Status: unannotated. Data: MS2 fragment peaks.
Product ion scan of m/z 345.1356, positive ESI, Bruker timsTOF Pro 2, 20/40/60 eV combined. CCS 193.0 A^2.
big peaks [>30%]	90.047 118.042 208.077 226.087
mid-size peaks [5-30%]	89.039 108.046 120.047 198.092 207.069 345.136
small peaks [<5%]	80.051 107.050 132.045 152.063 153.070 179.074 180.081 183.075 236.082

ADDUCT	[M+H]+
NEUTRAL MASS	344.1273
FORMULA	C20H16N4O2
GROUPS	amide; phenol; benzene ring
SMILES	O=C(Nc1ccccc1O)c1ccc(Cn2nnc3ccccc32)cc1
